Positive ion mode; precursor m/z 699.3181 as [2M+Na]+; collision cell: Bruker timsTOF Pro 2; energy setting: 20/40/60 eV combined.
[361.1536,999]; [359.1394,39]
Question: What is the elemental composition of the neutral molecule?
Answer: C17H23FN2O4
Question: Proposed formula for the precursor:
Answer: C34H46F2N4NaO8+
Question: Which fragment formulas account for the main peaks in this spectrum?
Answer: 361.1536 C17H23FN2NaO4+
